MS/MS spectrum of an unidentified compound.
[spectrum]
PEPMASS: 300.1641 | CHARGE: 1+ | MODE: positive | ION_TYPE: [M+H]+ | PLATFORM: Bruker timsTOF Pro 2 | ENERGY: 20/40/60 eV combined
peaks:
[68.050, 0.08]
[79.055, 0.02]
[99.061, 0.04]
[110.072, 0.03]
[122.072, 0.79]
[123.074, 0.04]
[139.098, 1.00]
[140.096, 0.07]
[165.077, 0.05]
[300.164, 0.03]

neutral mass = 299.1558
precursor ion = C13H20F2N5O+
fragments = 165.077 C7H9N4O+, 139.098 C6H11N4+, 99.061 C6H8F+, 68.050 C4H6N+
formula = C13H19F2N5O
rdbe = 6
groups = urea
smiles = O=C(NCc1nc(C2CC2)n[nH]1)NC1CCC(F)(F)CC1
name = 3-[(3-cyclopropyl-1H-1,2,4-triazol-5-yl)methyl]-1-(4,4-difluorocyclohexyl)urea
